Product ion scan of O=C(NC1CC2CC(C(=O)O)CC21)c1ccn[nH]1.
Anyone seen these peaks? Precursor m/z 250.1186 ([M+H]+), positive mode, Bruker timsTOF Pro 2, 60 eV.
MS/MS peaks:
mz         I          ion
--------------------------------
95.0244    999        C4H3N2O+
77.0390    924        C6H5+
91.0546    654        C7H7+
93.0706    119        C7H9+
79.0548    20         C6H7+
